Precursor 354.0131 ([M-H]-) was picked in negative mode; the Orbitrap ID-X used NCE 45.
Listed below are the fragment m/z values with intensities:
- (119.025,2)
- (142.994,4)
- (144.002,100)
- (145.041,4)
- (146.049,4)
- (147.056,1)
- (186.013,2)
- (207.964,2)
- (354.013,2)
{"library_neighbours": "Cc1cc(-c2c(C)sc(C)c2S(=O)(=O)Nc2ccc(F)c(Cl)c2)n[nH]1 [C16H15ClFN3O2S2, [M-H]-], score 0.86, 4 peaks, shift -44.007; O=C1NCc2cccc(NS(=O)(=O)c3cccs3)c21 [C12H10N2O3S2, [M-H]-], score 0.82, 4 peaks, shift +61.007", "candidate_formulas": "C10H14Cl2F3NO5 (+0.7 ppm), C22H7ClFNO (+1.0 ppm), C13H3F2N9S (+1.0 ppm), C8H19Cl2N3O4S2 (+2.7 ppm), C14H11ClFN3O3S (+2.8 ppm); 67 CHNOPSFCl formulas within 5 ppm", "formula": "C14H11ClFN3O3S", "fragments": "145.041 C8H5N2O-; 144.002 C6H4ClFN-", "smiles": "Cc1oc(-c2ccn[nH]2)cc1S(=O)(=O)Nc1ccc(F)c(Cl)c1", "name": "N-(3-CHLORO-4-FLUOROPHENYL)-2-METHYL-5-(1H-PYRAZOL-5-YL)FURAN-3-SULFONAMIDE"}
